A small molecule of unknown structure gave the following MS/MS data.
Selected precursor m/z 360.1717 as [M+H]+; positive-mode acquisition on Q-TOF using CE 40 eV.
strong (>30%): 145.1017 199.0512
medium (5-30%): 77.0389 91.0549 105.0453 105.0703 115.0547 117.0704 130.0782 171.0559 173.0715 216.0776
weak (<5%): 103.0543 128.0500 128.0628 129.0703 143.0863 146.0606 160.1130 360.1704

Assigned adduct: [M+H]+. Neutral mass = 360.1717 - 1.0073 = 359.1644 Da.
Neutral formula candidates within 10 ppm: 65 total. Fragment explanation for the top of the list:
C19H22FN3O3 -0.3 ppm, 100%
C14H23ClFN7O +2.1 ppm, 94%
C12H22FN9OS -2.2 ppm, 91%
C22H21N3O2 +2.9 ppm, 100%
Result: C22H21N3O2 (+2.9 ppm, RDBE 14). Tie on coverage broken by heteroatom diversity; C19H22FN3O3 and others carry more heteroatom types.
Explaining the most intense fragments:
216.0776 C11H10N3O2+, loss of C11H12
199.0512 C11H7N2O2+, loss of C11H15N
173.0715 C10H9N2O+, loss of C12H13NO
145.1017 C11H13+, loss of C11H9N3O2
117.0704 C9H9+, loss of C13H13N3O2
115.0547 C9H7+, loss of C13H15N3O2
77.0389 C6H5+, loss of C16H17N3O2; phenyl
Possible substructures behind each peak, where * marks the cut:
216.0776 *NC(=O)c1ccc(=O)n(-c2ccccc2)n1
199.0512 *C(=O)c1ccc(=O)n(-c2ccccc2)n1
173.0715 *c1ccc(=O)n(-c2ccccc2)n1
145.1017 *C1CC(C)(C)c2ccccc21
Pretty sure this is c1ccc2c(c1)C(NC(=O)c1ccc(=O)n(-c3ccccc3)n1)CC2(C)C - formula checks out as C22H21N3O2.
